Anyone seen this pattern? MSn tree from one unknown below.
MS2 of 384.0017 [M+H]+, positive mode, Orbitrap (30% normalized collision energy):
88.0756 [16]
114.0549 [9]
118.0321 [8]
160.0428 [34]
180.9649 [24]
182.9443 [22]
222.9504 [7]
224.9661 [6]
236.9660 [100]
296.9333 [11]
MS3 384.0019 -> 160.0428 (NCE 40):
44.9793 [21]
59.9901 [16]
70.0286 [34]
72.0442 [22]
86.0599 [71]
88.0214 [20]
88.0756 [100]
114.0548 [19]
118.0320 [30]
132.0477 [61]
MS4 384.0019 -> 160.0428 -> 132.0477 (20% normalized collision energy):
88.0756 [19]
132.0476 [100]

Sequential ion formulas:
C14H15BrN3O3S+ -(C8H5BrN2O)-> C6H10NO2S+ -(CO)-> C5H10NOS+
Question: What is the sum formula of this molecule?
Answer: C14H14BrN3O3S
Question: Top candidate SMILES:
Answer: O=C(CSc1nnc(-c2cccc(Br)c2)o1)N1CCOCC1
